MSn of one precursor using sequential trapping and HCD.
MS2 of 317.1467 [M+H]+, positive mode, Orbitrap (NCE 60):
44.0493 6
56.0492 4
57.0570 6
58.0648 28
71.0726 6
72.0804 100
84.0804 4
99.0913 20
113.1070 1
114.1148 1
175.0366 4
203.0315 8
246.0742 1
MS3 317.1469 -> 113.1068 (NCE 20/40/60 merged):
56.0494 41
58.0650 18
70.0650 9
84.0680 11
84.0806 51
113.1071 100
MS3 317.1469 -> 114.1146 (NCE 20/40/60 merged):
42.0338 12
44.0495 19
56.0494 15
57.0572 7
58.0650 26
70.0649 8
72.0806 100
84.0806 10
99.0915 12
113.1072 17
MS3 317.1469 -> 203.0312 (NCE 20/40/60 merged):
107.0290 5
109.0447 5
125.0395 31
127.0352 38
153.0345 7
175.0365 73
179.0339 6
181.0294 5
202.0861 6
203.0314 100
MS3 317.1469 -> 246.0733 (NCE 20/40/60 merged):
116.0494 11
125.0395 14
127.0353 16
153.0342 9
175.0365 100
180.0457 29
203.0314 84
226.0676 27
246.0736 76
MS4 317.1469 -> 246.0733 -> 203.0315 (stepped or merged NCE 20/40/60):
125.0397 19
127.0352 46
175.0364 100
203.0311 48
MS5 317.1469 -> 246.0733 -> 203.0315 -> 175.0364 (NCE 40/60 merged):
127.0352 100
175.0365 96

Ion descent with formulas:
C15H20F3N2O2+ -(C9H7F3O2)-> C6H13N2+
C15H20F3N2O2+ -(C9H6F3O2)-> C6H14N2+
C15H20F3N2O2+ -(C6H14N2)-> C9H6F3O2+
C15H20F3N2O2+ -(C4H9N)-> C11H11F3NO2+ -(C2H5N)-> C9H6F3O2+ -(CO)-> C8H6F3O+
What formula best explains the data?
C15H19F3N2O2
Can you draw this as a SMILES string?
O=C(O)c1ccc(CN2CCN(CC)CC2)c(C(F)(F)F)c1
